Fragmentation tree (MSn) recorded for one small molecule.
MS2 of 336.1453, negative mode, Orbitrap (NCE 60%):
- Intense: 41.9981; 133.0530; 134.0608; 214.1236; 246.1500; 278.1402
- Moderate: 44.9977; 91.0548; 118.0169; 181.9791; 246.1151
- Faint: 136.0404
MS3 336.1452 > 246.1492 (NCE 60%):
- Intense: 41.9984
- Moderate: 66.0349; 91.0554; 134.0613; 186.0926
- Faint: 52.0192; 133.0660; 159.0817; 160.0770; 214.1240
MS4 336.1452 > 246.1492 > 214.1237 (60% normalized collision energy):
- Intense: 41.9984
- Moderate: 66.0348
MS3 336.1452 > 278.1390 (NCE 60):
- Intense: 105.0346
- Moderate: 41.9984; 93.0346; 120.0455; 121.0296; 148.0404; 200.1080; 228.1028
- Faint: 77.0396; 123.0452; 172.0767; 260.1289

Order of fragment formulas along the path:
C17H22NO6- -(C2H2O4)-> C15H20NO2- -(CH4O)-> C14H16NO-
C17H22NO6- -(C2H2O2)-> C15H20NO4-
Which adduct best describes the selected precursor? [M+HCOO]-
Determine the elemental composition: C16H21NO4
In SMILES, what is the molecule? COC1CCCCC1NC(=O)c1cccc(CC(=O)O)c1
